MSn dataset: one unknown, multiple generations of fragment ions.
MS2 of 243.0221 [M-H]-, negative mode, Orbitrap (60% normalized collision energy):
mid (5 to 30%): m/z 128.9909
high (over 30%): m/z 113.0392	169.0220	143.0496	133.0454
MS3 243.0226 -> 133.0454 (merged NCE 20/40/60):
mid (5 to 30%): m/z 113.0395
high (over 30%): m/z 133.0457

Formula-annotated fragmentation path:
C11H9ClFO3- -(C2H3ClO3)-> C9H6F-
FORMULA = C11H10ClFO3
SMILES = O=C(O)C1CCOC1c1ccc(Cl)c(F)c1
